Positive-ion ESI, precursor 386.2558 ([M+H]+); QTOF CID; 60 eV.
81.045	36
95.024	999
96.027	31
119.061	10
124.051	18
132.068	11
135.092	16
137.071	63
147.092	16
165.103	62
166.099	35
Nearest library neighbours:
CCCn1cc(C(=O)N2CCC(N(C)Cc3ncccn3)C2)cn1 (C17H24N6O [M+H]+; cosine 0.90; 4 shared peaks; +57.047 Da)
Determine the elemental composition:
C21H31N5O2
Precursor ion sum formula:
C21H32N5O2+
Structure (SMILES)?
CCCn1nccc1C(=O)N1CC2(CCOCC2)C1c1cnn(C(C)(C)C)c1
